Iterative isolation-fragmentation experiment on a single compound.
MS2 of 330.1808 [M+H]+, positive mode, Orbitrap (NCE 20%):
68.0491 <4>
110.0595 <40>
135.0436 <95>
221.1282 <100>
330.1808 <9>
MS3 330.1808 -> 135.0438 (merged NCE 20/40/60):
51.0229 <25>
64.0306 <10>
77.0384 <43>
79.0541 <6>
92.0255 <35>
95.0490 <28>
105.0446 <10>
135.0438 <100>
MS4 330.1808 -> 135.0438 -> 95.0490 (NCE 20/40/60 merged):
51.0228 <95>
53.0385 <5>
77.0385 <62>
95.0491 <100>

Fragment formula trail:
C18H24N3O3+ -(C10H17N3O)-> C8H7O2+ -(C2O)-> C6H7O+
FORMULA: C18H23N3O3
SMILES: COc1ccccc1C(=O)N1CCN(Cc2c(C)noc2C)CC1
